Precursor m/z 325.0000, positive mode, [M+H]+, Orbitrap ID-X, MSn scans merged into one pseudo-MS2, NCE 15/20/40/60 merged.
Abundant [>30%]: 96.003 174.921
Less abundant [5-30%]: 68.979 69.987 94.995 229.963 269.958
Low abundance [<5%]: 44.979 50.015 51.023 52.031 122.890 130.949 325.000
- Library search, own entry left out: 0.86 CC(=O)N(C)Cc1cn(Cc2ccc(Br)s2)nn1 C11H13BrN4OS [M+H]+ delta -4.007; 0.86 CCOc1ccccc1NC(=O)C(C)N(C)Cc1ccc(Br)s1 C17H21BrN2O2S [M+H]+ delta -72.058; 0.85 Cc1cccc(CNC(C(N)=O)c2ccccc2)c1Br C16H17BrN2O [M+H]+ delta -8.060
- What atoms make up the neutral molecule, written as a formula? C13H13BrN2OS
- Interpreted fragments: 229.963 C8H9BrNS+, 174.921 C5H4BrS+, 96.003 C5H4S+, 94.995 C5H3S+, 51.023 C4H3+
- 2D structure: Brc1ccc(CN2CC(Oc3ccncc3)C2)s1
